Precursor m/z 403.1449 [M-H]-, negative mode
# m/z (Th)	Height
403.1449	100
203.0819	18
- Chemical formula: C24H21FN2O3
- Double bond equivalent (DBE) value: 15
- Structure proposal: CC(C(=O)Nc1cc(C#N)ccc1CCCC(=O)O)c1ccc(F)c2ccccc12
- Proper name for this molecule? ONO-AE3-208
- MS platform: Orbitrap ID-X
- Collision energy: 20% (normalized)
